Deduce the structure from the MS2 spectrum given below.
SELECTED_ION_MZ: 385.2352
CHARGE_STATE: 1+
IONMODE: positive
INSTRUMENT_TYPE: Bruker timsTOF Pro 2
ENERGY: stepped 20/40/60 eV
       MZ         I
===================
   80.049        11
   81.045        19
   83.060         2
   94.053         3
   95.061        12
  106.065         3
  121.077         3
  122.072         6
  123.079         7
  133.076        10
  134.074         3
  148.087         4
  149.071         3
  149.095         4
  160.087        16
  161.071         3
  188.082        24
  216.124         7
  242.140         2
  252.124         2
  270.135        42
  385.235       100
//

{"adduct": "[M+H]+", "neutral_mass": "384.2274", "precursor_ion": "C20H29N6O2+", "fragments": "270.135 C14H16N5O+, 188.082 C10H10N3O+, 81.045 C4H5N2+", "formula": "C20H28N6O2", "rdbe": "10", "groups": "amide; tertiary amine; morpholine; pyrrolidine; pyrazole; pyrimidine", "smiles": "Cn1cc(C2CN(Cc3ncccn3)CC2C(=O)N2CCOCC2(C)C)cn1"}
